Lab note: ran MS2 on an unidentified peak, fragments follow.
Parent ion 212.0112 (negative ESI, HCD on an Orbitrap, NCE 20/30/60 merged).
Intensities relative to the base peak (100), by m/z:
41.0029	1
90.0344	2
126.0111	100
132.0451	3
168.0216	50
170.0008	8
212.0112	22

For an [M-H]- ion, the uncharged species has mass 212.0112 + 1.0073 = 213.0185 Da.
Candidates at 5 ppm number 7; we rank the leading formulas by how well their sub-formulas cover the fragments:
C8H8NO4P -2.9 ppm, 100%
C9H8ClNO3 -3.7 ppm, 100%
C7H10ClF2NS -2.7 ppm, 61%
C10H3N3O3 +4.9 ppm, 1%
Fragments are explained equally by C9H8ClNO3 and C8H8NO4P; identified formula C9H8ClNO3 (-3.7 ppm, RDBE 6).
Peak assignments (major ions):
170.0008 C7H5ClNO2-, loss of ketene (C2H2O)
168.0216 C8H7ClNO-, loss of carbon dioxide (CO2)
126.0111 C6H5ClN-, loss of C3H2O3
This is 2-acetamido-4-chlorobenzoic acid (C9H8ClNO3): CC(=O)Nc1cc(Cl)ccc1C(=O)O
